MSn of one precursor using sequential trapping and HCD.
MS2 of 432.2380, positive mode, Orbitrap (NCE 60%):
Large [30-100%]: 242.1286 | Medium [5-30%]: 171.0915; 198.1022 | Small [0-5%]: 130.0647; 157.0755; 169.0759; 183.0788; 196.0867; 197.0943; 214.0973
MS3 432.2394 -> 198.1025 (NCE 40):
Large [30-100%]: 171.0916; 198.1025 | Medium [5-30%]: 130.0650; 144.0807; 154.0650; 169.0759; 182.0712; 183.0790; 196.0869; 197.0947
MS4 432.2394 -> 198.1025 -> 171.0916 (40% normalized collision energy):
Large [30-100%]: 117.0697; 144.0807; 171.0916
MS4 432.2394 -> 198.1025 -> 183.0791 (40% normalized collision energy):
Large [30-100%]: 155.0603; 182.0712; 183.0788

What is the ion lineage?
C25H30N5O2+ -(C13H18N2O2)-> C12H12N3+ -(CHN)-> C11H11N2+
C25H30N5O2+ -(C13H18N2O2)-> C12H12N3+ -(CH3)-> C11H9N3+
Question: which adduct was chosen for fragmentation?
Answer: [M+H]+
Question: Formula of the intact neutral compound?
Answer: C25H29N5O2
Question: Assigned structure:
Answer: O=C(Cn1cc(-c2ccccc2)c(N2CCOCC2)n1)N1CCN(c2ccccc2)CC1
